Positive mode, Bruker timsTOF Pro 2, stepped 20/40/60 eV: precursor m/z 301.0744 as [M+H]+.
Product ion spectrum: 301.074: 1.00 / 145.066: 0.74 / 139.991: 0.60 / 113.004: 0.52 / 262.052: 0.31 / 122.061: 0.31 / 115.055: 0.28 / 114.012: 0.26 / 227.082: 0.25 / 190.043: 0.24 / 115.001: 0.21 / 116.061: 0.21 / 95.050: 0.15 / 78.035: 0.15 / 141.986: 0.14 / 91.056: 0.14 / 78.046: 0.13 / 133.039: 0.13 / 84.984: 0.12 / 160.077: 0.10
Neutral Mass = 300.0666
Precursor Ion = C16H14ClN2O2+
Fragments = 262.052 C13H11ClN2O2+; 227.082 C13H11N2O2+; 145.066 C10H9O+; 139.991 C6H3ClNO+; 122.061 C7H8NO+; 115.055 C9H7+; 114.012 C5H5ClN+; 113.004 C8HO+
Diagnostic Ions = 91.056 = benzyl/tropylium
Formula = C16H13ClN2O2
Rdbe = 11
Groups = amide; benzene ring; pyridine; aryl chloride; alkyne
Smiles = c1nccc(C(=O)NCc2cccc(OCC#C)c2)c1Cl
